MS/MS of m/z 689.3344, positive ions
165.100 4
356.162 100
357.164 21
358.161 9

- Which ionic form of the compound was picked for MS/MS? [2M+Na]+
- State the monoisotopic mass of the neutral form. 333.1722
- Which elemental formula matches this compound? C14H27N3O4S
- Label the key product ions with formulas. 165.100 C7H14N2NaO+
- How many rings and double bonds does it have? 3
- Give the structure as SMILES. CC(=O)NC1CCCN(C(=O)C(CC(C)C)NS(C)(=O)=O)C1
- Which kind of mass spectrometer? Bruker timsTOF Pro 2
- CE: 20/40/60 eV combined
- CCS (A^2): 249.1
